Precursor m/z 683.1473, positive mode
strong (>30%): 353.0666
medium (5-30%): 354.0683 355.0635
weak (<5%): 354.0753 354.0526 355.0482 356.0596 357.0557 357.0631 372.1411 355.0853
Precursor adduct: [2M+Na]+
What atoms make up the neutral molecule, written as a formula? C15H14N4O3S
Instrument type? Bruker timsTOF Pro 2
CE: 20 eV
Collision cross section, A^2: 251.2
